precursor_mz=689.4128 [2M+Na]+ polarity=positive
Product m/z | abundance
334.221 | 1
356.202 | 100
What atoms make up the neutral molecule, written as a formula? C17H29F2NO3. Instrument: Bruker timsTOF Pro 2. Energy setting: 40 eV. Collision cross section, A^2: 263.2.
